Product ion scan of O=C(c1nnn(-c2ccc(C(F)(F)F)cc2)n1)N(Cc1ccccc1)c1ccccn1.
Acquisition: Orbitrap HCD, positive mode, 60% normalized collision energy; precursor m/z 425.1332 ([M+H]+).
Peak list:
91.0541 999
104.0620 34
145.0261 546
147.0554 45
163.0369 22
173.0325 144
207.0921 28
223.0872 137
225.1029 25
